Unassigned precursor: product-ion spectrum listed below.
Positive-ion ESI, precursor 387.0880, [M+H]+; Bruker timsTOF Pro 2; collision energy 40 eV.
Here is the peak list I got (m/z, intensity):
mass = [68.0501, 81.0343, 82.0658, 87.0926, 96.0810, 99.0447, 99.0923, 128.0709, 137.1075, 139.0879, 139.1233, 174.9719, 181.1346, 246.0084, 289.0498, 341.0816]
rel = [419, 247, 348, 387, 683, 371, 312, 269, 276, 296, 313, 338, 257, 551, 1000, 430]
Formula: C17H20Cl2N2O4
Name: 2-cyclopropyl-2-{4-[2-(2,4-dichlorophenoxy)acetyl]piperazin-1-yl}acetic acid
Smiles: O=C(O)C(C1CC1)N1CCN(C(=O)COc2ccc(Cl)cc2Cl)CC1
